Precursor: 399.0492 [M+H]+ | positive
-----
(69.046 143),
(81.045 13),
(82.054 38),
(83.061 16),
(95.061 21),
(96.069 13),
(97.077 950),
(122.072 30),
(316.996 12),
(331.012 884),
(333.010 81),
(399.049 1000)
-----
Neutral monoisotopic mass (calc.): 398.0412. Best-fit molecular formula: C15H19BrN4O2S. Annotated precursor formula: C15H20BrN4O2S+. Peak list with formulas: 331.012 C12H16BrN2O2S+; 97.077 C5H9N2+; 82.054 C4H6N2+; 69.046 C3H5N2+. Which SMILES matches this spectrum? c1ccc(S(=O)(=O)N2CCN(C)C(c3ncc[nH]3)C2)c(C)c1Br. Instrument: Bruker timsTOF Pro 2. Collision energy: stepped 20/40/60 eV. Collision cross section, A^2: 179.3.
